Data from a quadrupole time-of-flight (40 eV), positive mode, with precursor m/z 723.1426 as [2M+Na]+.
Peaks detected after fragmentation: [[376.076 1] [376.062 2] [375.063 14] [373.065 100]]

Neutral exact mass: 350.0759
Determine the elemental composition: C16H18N2O3S2
Calc. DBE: 9
